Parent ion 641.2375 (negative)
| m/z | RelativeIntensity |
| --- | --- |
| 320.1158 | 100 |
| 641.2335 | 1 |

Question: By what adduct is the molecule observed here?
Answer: [2M-H]-
Question: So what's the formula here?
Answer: C17H15N5O2
Question: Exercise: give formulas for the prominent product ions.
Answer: 320.1158 C17H14N5O2-
Question: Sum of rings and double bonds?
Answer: 13
Question: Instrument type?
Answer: Bruker timsTOF Pro 2
Question: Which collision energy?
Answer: 20 eV
Question: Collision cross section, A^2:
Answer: 251.6
